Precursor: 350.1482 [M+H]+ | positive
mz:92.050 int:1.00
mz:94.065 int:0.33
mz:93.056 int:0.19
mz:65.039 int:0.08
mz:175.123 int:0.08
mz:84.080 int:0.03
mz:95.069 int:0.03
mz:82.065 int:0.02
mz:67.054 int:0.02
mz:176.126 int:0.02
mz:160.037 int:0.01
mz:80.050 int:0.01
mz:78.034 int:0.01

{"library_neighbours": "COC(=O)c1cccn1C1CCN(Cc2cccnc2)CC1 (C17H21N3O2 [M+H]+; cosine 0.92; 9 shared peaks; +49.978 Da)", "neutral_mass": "349.1402", "candidate_formulas": "C11H25ClFN3O6 (-1.9 ppm), C18H18F3N3O (+2.1 ppm), C10H25F2N5O2S2 (-2.4 ppm), C17H26ClF2NS (-9.5 ppm); 61 CHNOPSFCl formulas within 10 ppm", "formula": "C18H18F3N3O", "fragments": "175.123 C11H15N2+; 94.065 C6H8N+; 92.050 C6H6N+; 65.039 C5H5+", "diagnostic_ions": "84.080 = tetrahydropyridinium (piperidine type)", "groups": "amide, tertiary amine, benzene ring, pyridine, piperidine, aryl fluoride", "smiles": "O=C(Nc1cc(F)c(F)cc1F)C1CCCCN1Cc1cccnc1", "instrument": "Bruker timsTOF Pro 2", "collision_energy": "60 eV", "ccs": "182.5"}
